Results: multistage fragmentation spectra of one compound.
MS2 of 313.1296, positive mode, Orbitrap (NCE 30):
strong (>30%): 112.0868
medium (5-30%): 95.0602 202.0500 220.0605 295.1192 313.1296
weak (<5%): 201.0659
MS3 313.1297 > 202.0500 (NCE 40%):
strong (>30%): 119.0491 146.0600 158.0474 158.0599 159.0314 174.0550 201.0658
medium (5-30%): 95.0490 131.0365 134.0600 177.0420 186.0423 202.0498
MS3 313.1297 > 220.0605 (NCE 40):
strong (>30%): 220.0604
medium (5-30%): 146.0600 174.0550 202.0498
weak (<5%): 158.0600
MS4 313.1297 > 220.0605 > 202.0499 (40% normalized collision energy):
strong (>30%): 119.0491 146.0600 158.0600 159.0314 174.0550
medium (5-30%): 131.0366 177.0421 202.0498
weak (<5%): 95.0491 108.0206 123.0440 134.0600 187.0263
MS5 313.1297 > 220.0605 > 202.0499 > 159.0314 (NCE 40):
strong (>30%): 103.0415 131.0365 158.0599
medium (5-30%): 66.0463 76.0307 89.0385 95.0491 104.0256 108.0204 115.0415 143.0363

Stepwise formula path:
C16H17N4O3+ -(C5H9N3)-> C11H8NO3+
ADDUCT: [M+H]+
FORMULA: C16H16N4O3
SMILES: COc1ccc2c(=O)c(C(=O)NCCc3cnc[nH]3)c[nH]c2c1
